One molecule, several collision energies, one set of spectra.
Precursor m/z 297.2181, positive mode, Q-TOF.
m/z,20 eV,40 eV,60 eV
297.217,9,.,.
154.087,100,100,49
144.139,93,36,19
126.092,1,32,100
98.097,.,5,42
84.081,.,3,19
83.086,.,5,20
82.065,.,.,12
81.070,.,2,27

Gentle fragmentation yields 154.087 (C8H12NO2+) as the main ion, while stronger fragmentation makes 126.092 (C7H12NO+) the main ion.
Adduct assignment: [M+H]+
Main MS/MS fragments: 154.087 C8H12NO2+, 144.139 C8H18NO+, 126.092 C7H12NO+, 98.097 C6H12N+, 84.081 C5H10N+, 83.086 C6H11+, 82.065 C5H8N+, 81.070 C6H9+
Candidate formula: C16H28N2O3
Proposed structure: O=C1NCCCCC1CC(=O)N1CCC(CCCO)CC1
